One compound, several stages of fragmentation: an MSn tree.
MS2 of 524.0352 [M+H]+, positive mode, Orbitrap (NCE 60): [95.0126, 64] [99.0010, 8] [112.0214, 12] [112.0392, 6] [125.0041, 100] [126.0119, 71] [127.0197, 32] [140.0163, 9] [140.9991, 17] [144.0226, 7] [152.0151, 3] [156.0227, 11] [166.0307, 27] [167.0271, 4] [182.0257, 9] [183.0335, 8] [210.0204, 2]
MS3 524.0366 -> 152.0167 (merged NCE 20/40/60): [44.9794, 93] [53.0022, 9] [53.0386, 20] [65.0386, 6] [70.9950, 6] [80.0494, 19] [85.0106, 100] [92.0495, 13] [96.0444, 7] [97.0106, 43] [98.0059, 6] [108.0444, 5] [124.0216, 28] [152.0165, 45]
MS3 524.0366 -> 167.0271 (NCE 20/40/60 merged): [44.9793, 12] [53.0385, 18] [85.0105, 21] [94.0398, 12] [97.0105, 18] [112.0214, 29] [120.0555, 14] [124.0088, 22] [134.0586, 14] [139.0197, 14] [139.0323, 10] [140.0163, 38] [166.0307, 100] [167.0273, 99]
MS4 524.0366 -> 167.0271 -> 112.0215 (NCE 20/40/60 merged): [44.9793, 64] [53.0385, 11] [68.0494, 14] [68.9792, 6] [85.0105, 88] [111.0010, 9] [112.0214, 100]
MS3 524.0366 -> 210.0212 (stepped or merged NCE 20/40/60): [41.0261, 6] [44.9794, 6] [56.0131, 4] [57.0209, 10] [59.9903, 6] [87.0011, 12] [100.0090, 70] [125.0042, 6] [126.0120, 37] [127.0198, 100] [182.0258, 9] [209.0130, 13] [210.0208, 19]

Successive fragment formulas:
C19H18N5O7S3+ -(C12H12N4O6S2)-> C7H6NOS+
C19H18N5O7S3+ -(C12H11N3O6S2)-> C7H7N2OS+ -(C2HNO)-> C5H6NS+
C19H18N5O7S3+ -(C10H10N4O4S2)-> C9H8NO3S+
{"formula": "C19H17N5O7S3", "class": "Organoheterocyclic compounds > Lactams > Beta lactams", "smiles": "s1cc(C(=NOC)C(=O)NC2C(=O)N3C(C(=O)O)=C(CSC(=O)c4ccco4)CSC23)nc1N", "name": "Ceftiofur"}
